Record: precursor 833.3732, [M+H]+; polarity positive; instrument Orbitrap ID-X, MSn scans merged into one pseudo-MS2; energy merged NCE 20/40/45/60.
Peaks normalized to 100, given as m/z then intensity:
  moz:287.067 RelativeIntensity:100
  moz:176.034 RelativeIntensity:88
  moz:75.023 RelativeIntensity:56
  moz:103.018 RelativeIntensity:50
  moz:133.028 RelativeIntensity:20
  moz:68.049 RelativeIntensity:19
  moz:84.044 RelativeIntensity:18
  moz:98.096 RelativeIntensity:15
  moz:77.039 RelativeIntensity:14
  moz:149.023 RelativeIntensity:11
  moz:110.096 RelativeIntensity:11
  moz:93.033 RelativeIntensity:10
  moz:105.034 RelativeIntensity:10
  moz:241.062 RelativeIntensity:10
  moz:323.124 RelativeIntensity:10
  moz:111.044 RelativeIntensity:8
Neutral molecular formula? C43H48N10O8. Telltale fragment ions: 105.034 = benzoyl; 77.039 = phenyl. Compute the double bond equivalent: 25. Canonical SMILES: CC(=O)c1c(C)c2cnc(Nc3ccc(N4CCN(CCCCNC(=O)COc5cccc6c5C(=O)N(C5CCC(=O)NC5=O)C6=O)CC4)cn3)nc2n(C2CCCC2)c1=O. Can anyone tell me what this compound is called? BSJ-03-204.
